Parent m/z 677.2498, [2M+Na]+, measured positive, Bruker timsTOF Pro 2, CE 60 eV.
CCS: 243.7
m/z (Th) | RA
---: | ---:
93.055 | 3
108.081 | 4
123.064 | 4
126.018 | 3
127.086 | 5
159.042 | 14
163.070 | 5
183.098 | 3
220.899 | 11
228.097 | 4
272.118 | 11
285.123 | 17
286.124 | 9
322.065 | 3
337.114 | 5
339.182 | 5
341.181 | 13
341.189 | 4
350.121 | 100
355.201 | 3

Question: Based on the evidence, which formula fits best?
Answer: C14H16F3N5O
Question: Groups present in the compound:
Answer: benzene ring, trifluoromethyl
Question: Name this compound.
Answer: 4-(1-{[4-(trifluoromethyl)phenyl]methyl}-1H-1,2,3,4-tetrazol-5-yl)-1,4-oxazepane
Question: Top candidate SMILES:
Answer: FC(F)(F)c1ccc(Cn2nnnc2N2CCCOCC2)cc1
